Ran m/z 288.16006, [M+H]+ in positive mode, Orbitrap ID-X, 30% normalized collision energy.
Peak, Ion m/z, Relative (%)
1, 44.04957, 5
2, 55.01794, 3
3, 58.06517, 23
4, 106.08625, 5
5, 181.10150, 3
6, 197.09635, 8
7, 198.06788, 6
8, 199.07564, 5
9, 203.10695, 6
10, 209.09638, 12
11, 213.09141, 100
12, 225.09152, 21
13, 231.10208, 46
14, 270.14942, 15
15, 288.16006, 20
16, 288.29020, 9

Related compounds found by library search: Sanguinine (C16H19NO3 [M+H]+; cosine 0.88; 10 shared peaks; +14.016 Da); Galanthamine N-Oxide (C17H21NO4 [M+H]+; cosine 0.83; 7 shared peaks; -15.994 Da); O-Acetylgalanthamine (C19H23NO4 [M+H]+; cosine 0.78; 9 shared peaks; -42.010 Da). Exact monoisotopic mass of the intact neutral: 287.1521. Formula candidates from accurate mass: C10H21N7OS (-0.2 ppm), C17H21NO3 (+2.2 ppm), C7H19F2N7O3 (+3.6 ppm); 9 CHNOPSFCl formulas within 5 ppm. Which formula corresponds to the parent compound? C17H21NO3. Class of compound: Amaryllidaceae alkaloids / Galanthamine-type amaryllidaceae alkaloids. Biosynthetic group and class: Alkaloids > Tyrosine alkaloids. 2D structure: COc1ccc2c3c1OC1CC(O)C=CC31CCN(C)C2. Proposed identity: galanthamine. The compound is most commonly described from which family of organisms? Amaryllidaceae.
